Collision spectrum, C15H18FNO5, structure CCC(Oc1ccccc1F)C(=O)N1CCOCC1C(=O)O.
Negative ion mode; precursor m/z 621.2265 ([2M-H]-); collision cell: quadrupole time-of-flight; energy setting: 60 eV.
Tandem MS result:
MZ	Int. [%]
85.0272	100
111.0236	86
197.0605	84
CCS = 239.3
